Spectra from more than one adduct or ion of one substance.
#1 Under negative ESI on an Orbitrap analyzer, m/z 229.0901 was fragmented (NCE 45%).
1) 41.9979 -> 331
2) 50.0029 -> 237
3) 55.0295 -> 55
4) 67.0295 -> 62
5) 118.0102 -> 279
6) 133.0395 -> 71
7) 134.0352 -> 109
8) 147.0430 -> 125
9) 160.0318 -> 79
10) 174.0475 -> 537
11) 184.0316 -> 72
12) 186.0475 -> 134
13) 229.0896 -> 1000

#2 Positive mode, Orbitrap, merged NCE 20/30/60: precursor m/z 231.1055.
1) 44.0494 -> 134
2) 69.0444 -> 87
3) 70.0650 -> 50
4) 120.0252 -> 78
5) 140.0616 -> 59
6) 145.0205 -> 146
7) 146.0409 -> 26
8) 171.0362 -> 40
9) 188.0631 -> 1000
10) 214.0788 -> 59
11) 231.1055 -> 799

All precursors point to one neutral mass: 230.0974 from 229.0901 as [M-H]-; 230.0982 from 231.1055 as [M+H]+.
1. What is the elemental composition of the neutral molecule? C9H12F2N4O
2. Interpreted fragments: from the [M+H]+ precursor, 214.0788 C9H10F2N3O+; 188.0631 C7H8F2N3O+; 145.0205 C5H3F2N2O+; 69.0444 C3H5N2+; 44.0494 C2H6N+
3. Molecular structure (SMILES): O=c1cc(C(F)F)[nH]c(N2CCNCC2)n1
